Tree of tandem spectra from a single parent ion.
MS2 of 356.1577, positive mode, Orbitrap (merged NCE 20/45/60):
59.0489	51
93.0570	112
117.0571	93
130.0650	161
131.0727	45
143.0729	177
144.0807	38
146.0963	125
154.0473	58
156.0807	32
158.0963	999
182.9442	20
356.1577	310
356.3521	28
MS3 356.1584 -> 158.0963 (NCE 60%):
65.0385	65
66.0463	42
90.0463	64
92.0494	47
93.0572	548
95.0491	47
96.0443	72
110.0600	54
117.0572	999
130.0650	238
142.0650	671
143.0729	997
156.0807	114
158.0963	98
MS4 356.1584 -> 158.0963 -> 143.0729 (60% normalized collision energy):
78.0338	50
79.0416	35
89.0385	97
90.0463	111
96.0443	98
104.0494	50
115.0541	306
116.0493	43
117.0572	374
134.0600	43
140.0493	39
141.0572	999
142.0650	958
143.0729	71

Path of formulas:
C17H21F3N3O2+ -(C6H9F3N2O2)-> C11H12N+ -(CH3)-> C10H9N+
State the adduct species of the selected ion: [M+H-H2O]+
What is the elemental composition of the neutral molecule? C17H22F3N3O3
Elucidated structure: CC(C)(NC(=O)C(F)(F)F)C(=O)N1CCC(O)(Cc2ccccn2)CC1
